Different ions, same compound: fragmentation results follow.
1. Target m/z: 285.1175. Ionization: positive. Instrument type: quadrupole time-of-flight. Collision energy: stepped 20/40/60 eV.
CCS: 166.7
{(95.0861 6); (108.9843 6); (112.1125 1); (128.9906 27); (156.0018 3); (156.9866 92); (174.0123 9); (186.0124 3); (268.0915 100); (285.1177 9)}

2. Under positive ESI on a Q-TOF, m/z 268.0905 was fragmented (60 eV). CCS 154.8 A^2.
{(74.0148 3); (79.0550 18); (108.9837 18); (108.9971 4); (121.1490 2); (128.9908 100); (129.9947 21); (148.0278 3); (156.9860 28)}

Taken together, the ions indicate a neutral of 284.1102 from 285.1175 as [M+H]+, 284.1098 from 268.0905 as [M+H-NH3]+.
{"formula": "C14H18ClFN2O", "fragments": "from the [M+H]+ precursor, 268.0915 C14H16ClFNO+; 174.0123 C7H6ClFNO+; 156.9866 C7H3ClFO+; 128.9906 C6H3ClF+; 108.9843 C6H2Cl+", "smiles": "C1CCC(C(CN)NC(=O)c2ccc(F)cc2Cl)C1", "name": "N-(2-amino-1-cyclopentylethyl)-2-chloro-4-fluorobenzamide"}
